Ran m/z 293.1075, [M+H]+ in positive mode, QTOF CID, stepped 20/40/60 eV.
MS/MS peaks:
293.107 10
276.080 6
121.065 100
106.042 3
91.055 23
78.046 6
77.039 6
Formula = C13H16N4O2S
Smiles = COc1cccc(CSc2nnc(C)n2CC(N)=O)c1
Name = 2-(3-{[(3-methoxyphenyl)methyl]sulfanyl}-5-methyl-4H-1,2,4-triazol-4-yl)acetamide
